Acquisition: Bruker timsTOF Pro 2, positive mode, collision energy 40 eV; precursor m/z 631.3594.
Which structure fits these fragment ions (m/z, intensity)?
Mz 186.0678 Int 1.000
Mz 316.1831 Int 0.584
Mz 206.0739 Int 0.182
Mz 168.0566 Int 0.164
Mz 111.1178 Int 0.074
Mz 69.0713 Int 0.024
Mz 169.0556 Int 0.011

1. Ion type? [2M+H]+
2. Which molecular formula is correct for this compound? C15H23F2N3O2
3. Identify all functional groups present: amide, pyrazole
4. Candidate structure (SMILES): CCC1CCCCC1OCC(=O)Nc1c(C(F)F)n[nH]c1C
